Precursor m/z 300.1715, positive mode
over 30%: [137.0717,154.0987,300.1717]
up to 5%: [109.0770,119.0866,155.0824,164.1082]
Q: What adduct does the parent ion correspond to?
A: [M+H]+
Q: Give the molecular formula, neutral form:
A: C17H21N3O2
Q: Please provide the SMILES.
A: Cc1ccccc1CCC(=O)NC1(c2ncc[nH]2)CCOC1
Q: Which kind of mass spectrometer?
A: Bruker timsTOF Pro 2
Q: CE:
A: 20 eV
Q: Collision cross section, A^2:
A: 165.1
